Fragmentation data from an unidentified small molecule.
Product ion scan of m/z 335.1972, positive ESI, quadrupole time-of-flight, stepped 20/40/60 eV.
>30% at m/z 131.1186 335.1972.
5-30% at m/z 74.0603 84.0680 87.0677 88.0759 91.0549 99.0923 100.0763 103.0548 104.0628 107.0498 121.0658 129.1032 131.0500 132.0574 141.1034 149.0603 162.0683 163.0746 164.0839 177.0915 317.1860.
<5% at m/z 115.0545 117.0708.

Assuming [M+H]+, subtracting the adduct gives 335.1972 - 1.0073 = 334.1899 Da for the neutral.
Q: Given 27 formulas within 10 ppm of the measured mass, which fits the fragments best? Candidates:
C18H26N2O4 +2.0 ppm, 100%
C12H27N6O3P +5.1 ppm, 83%
C16H23FN6O -5.4 ppm, 96%
C11H23FN8O3 +6.6 ppm, 83%
C13H24F2N6O2 -8.8 ppm, 78%
In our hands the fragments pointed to C18H26N2O4: +2.0 ppm, RDBE 7.
Subformula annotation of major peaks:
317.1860 C18H25N2O3+, loss of water (H2O)
164.0839 C10H12O2+, loss of C8H15N2O2
162.0683 C10H10O2+, loss of C8H17N2O2
149.0603 C9H9O2+, loss of C9H18N2O2
131.1186 C6H15N2O+, loss of C12H12O3
129.1032 C6H13N2O+, loss of C12H14O3
107.0498 C7H7O+, loss of C11H20N2O3
104.0628 C8H8+, loss of C10H19N2O4
99.0923 C5H11N2+, loss of C13H16O4
Matched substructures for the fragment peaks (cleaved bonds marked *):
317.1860 *CCN1CCN(C(=O)COc2ccc(C=CC)cc2OC)CC1
164.0839 *Oc1ccc(C=CC)cc1OC
162.0683 *Oc1ccc(C=CC)cc1OC
131.1186 *N1CCN(CCO)CC1
Hit: 1-[4-(2-hydroxyethyl)piperazin-1-yl]-2-[2-methoxy-4-(prop-1-en-1-yl)phenoxy]ethan-1-one, C18H26N2O4, CC=Cc1ccc(OCC(=O)N2CCN(CCO)CC2)c(OC)c1
